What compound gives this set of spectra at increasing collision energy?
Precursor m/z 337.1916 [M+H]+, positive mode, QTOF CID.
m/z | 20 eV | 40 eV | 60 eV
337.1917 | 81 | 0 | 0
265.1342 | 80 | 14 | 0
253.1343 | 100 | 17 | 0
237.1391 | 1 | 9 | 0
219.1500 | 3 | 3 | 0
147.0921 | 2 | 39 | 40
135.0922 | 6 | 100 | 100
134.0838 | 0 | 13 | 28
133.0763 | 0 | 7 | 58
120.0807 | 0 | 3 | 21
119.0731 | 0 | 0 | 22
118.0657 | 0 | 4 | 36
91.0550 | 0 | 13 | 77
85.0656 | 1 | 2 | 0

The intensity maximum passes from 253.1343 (C16H17N2O+) at low energy to 135.0922 (C8H11N2+) at high energy.
1. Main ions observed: 265.1342 C17H17N2O+; 253.1343 C16H17N2O+; 147.0921 C9H11N2+; 135.0922 C8H11N2+; 134.0838 C8H10N2+; 133.0763 C8H9N2+; 120.0807 C8H10N+; 119.0731 C8H9N+
2. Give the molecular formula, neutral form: C21H24N2O2
3. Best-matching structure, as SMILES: O=C(Cc1ccccc1)N1CCc2ccc(NC3CCOCC3)cc21
4. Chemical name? 1-{6-[(oxan-4-yl)amino]-2,3-dihydro-1H-indol-1-yl}-2-phenylethan-1-one
